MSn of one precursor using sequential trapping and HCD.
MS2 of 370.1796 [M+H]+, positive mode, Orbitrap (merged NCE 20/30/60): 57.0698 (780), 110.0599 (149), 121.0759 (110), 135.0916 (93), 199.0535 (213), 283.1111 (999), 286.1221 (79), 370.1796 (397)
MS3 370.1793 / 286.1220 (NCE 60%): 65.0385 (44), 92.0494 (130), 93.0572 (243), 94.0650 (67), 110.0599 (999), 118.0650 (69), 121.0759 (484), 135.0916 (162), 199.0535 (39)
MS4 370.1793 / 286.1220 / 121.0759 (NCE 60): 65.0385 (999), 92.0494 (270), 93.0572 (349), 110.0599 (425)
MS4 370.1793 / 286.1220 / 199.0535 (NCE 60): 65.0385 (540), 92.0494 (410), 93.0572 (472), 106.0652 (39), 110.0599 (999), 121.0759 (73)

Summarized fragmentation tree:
C17H28N3O4S+, minus C5H8O gives C12H20N3O3S+, minus C5H11NO3S gives C7H9N2+
C17H28N3O4S+, minus C5H8O gives C12H20N3O3S+, minus C4H9NO gives C8H11N2O2S+
- Molecular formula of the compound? C17H27N3O4S
- Please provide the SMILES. CC(C)(C)C(=O)N(CCS(=O)(=O)N1CCOCC1)Cc1ccccn1
